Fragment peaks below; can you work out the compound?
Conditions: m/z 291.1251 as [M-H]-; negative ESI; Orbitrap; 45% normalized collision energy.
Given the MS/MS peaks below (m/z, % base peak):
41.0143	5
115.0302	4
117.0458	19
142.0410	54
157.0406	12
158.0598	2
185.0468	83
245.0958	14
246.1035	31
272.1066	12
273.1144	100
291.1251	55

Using [M-H]-, the arithmetic 291.1251 + 1.0073 gives 292.1324 Da for M.
The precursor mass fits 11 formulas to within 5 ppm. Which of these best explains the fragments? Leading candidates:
C17H16N4O -0.1 ppm, 100%
C9H17F5N4O +0.4 ppm, 49%
C13H21FO6 +0.5 ppm, 58%
C9H20N6O3S +2.1 ppm, 35%
C14H17FN4O2 -4.0 ppm, 53%
Fragment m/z 142.0410 (C8H4N3-) is derivable from C17H16N4O only; C13H21FO6 lacks the atoms for it.
Since C17H16N4O explains more fragment intensity than any rival, it was chosen (-0.1 ppm, RDBE 12).
Taking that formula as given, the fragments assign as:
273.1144 C17H13N4-, loss of water (H2O)
185.0468 C9H5N4O-, loss of C8H10
142.0410 C8H4N3-, loss of C9H11NO
Explained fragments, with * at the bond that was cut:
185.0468 *C(=O)Nc1ccccc1-c1ncn[nH]1
142.0410 *c1ccccc1-c1ncn[nH]1
Our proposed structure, Cc1cc(C)cc(C(=O)Nc2ccccc2-c2ncn[nH]2)c1, matches the formula C17H16N4O.
